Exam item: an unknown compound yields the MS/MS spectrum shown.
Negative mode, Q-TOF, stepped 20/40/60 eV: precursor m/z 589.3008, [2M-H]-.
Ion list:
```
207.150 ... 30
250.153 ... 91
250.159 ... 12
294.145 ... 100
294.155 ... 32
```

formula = C14H21N3O4
smiles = NC(=O)N1CCCN(C(=O)C2(C(=O)O)CC=CCC2)CC1
